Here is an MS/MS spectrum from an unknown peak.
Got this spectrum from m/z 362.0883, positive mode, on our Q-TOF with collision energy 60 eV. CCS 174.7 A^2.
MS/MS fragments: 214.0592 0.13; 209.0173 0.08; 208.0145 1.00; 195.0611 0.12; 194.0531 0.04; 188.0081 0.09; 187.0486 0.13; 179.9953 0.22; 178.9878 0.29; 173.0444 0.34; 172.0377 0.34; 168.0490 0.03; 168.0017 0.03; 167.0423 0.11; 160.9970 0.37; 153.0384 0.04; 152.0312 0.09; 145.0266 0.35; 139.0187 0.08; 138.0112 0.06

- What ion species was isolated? [M+H]+
- Precursor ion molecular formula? C15H16ClF3N3O2+
- Formula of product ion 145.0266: C7H4F3+
- How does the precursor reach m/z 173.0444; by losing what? C7H10ClN2O2
- What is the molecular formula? C15H15ClF3N3O2
- Molecular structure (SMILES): C1CC(c2nc(CNc3cc(Cl)cc(C(F)(F)F)c3)no2)CCO1
